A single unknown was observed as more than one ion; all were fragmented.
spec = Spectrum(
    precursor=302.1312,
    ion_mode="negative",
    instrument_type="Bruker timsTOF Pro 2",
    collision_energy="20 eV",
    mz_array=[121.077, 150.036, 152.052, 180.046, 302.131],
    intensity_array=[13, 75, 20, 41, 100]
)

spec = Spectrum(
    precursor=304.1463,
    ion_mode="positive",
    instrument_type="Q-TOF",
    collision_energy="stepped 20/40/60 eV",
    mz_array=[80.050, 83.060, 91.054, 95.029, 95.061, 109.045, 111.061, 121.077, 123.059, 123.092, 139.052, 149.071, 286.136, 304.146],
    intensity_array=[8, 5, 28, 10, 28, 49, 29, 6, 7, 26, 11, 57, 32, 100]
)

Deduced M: 303.1385 from 302.1312 as [M-H]-; 303.1390 from 304.1463 as [M+H]+.
FORMULA: C16H18FN3O2
FRAGMENTS: from the [M+H]+ precursor, 286.136 C16H17FN3O+, 149.071 C8H9N2O+, 111.061 C7H8F+, 109.045 C7H6F+, 95.061 C5H7N2+
SMILES: Cn1nc(C2CC2)cc1C(=O)NCc1ccc(CO)c(F)c1
NAME: 3-cyclopropyl-N-{[3-fluoro-4-(hydroxymethyl)phenyl]methyl}-1-methyl-1H-pyrazole-5-carboxamide
